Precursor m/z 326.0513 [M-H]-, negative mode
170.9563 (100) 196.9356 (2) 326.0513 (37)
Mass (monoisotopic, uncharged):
327.0582
Which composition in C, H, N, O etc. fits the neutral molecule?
C13H18BrN3O2
State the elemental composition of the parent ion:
C13H17BrN3O2-
Annotated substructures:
alcohol, urea, pyridine, aryl bromide
Output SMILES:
c1(Br)cnccc1NC(=O)N(CC(C)(C)O)C1CC1
Structure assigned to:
1-(3-bromopyridin-4-yl)-3-cyclopropyl-3-(2-hydroxy-2-methylpropyl)urea
Which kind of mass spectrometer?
Bruker timsTOF Pro 2
Collision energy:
20 eV
CCS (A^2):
164.8
